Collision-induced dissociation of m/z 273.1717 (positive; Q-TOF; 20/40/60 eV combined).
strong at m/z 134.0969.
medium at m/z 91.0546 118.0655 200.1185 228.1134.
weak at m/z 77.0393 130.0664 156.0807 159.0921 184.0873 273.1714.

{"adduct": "[M+H]+", "formula": "C15H20N4O", "smiles": "Cc1cc(NC(=O)C(c2ccccc2)N(C)C)n(C)n1", "name": "N-(1,3-dimethyl-1H-pyrazol-5-yl)-2-(dimethylamino)-2-phenylacetamide"}
